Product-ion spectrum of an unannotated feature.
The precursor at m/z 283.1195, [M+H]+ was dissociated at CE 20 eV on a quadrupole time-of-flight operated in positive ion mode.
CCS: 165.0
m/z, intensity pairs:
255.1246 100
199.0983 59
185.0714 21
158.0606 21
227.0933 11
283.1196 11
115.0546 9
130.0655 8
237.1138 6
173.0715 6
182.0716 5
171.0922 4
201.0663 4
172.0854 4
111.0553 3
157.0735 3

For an [M+H]+ ion, the uncharged species has mass 283.1195 - 1.0073 = 282.1122 Da.
Exam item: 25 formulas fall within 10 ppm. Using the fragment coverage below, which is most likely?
C7H16ClFN8O +0.9 ppm, 71%
C15H14N4O2 +1.9 ppm, 98%
C11H19FO7 +2.6 ppm, 67%
C8H11FN10O +7.4 ppm, 56%
m/z 237.1138 fits C15H14N4O2 (as C14H13N4+) and rules out C7H16ClFN8O.
The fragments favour C15H14N4O2 (+1.9 ppm; RDBE 11).
Working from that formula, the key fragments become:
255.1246 C14H15N4O+, loss of carbon monoxide (CO)
237.1138 C14H13N4+, loss of CH2O2
227.0933 C12H11N4O+, loss of C3H4O
185.0714 C11H9N2O+, loss of C4H6N2O
173.0715 C10H9N2O+, loss of C5H6N2O
Pretty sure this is c1cc(-c2ccccc2)nn(Cc2noc(CC)n2)c1=O - formula checks out as C15H14N4O2.
